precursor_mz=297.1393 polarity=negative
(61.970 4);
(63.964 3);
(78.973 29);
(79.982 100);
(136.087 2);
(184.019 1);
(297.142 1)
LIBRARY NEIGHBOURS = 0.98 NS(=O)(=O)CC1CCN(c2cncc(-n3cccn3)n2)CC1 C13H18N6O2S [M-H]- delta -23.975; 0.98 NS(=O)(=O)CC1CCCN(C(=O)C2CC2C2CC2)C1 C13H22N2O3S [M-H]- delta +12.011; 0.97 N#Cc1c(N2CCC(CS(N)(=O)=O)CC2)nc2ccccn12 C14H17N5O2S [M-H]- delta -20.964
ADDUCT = [M-H]-
CANDIDATE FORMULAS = C11H16F2N8 (-0.1 ppm), C13H22N4O2S (+0.8 ppm), C21H18N2 (-1.4 ppm), C14H23N2O3P (+6.5 ppm), C9H22N4O7 (-7.6 ppm); 27 CHNOPSFCl formulas within 10 ppm
FORMULA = C13H22N4O2S
SMILES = CCc1cc(N2CCC(CS(N)(=O)=O)CC2)nc(C)n1
INSTRUMENT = Bruker timsTOF Pro 2
COLLISION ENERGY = 40 eV
CCS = 183.4
